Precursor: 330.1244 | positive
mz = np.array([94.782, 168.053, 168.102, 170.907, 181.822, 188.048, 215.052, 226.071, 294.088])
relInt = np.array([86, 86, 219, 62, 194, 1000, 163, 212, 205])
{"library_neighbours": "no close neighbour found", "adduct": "[M+H]+", "candidate_formulas": "C17H16FN3O3 (-1.4 ppm), C11H22Cl2FN5O (-4.3 ppm), C15H21FNO4P (-6.4 ppm); 56 CHNOPSFCl formulas within 10 ppm", "formula": "C17H16FN3O3", "fragments": "294.088 C16H12N3O3+", "smiles": "NC(=O)c1ccc(C(=O)N2CCC(Oc3cccc(F)c3)C2)cn1", "instrument": "Bruker timsTOF Pro 2", "collision_energy": "40 eV", "ccs": "257.2"}
